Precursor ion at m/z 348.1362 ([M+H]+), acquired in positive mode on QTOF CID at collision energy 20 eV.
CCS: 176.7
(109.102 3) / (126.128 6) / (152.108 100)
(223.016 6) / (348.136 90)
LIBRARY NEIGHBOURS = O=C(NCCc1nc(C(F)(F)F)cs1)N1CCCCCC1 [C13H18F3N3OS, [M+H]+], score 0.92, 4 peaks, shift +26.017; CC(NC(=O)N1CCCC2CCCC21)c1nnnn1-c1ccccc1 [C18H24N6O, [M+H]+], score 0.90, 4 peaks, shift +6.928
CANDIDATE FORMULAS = C15H20F3N3OS (+2.9 ppm), C13H23ClN5O2P (+3.3 ppm), C12H27ClFN3OS2 (+6.1 ppm); 73 CHNOPSFCl formulas within 10 ppm
FORMULA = C15H20F3N3OS
FRAGMENTS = 223.016 C7H6F3N2OS+, 152.108 C9H14NO+, 126.128 C8H16N+
GROUPS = urea, pyrrolidine, thiazole, trifluoromethyl
SMILES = O=C(NCCc1nc(C(F)(F)F)cs1)N1CCC2CCCCC21
